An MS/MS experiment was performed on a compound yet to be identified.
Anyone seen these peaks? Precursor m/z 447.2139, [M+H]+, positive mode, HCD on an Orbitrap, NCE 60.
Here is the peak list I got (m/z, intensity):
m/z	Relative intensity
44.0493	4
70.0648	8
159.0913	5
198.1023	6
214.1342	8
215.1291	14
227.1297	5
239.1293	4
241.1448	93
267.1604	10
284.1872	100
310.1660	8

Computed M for [M+H]+: 447.2139 - 1.0073 = 446.2066
For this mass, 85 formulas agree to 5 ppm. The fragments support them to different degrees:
C24H26N6O3 0.0 ppm, 100%
C15H28FN10O3P -0.3 ppm, 100%
C19H27ClN10O +1.9 ppm, 100%
C18H27N10O2P +2.3 ppm, 100%
Equal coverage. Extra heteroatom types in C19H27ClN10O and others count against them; C24H26N6O3 stands (0.0 ppm, RDBE 15).
Consistent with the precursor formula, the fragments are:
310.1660 C17H20N5O+, loss of C7H7NO2
284.1872 C16H22N5+, loss of C8H5NO3
267.1604 C16H19N4+, loss of C8H8N2O3
241.1448 C14H17N4+, loss of C10H10N2O3
215.1291 C12H15N4+, loss of C12H12N2O3
Which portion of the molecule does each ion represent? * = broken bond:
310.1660 *C(=O)N1CCN(c2cc(C)nc(Nc3ccc(C)cc3)n2)CC1
284.1872 *N1CCN(c2cc(C)nc(Nc3ccc(C)cc3)n2)CC1
267.1604 *CCN(CC*)c1cc(C)nc(Nc2ccc(C)cc2)n1
215.1291 *N(*)c1cc(C)nc(Nc2ccc(C)cc2)n1
Result: N-(2H-1,3-BENZODIOXOL-5-YL)-4-{6-METHYL-2-[(4-METHYLPHENYL)AMINO]PYRIMIDIN-4-YL}PIPERAZINE-1-CARBOXAMIDE | C24H26N6O3 | n1c(N2CCN(C(=O)Nc3ccc4c(c3)OCO4)CC2)cc(C)nc1Nc1ccc(C)cc1
